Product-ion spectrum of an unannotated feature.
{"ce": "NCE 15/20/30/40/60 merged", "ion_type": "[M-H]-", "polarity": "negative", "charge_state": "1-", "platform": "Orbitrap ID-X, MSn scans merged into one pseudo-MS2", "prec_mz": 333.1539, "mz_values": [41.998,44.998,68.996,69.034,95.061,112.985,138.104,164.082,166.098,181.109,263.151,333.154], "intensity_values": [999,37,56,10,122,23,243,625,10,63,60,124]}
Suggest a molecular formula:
C14H21F3N4O2
SMILES:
Cc1cc(CC(C)NC(=O)N2CCC(O)(C(F)(F)F)CC2)n[nH]1
